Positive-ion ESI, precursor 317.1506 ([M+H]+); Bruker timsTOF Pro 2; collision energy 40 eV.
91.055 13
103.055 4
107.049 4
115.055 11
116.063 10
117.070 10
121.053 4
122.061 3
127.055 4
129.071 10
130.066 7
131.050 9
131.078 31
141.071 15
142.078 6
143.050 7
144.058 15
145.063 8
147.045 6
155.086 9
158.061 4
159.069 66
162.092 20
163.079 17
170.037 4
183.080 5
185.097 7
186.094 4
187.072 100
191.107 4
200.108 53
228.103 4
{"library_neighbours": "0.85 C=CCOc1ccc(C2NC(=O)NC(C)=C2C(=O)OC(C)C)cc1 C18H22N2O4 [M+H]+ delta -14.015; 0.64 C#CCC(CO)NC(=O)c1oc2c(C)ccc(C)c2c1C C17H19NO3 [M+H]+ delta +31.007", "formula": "C17H20N2O4", "precursor_ion": "C17H21N2O4+", "groups": "ester, urea, benzene ring", "smiles": "C=CCOc1ccc(C2NC(=O)NC(C)=C2C(=O)OCC)cc1", "name": "ethyl 6-methyl-2-oxo-4-[4-(prop-2-en-1-yloxy)phenyl]-1,2,3,4-tetrahydropyrimidine-5-carboxylate"}
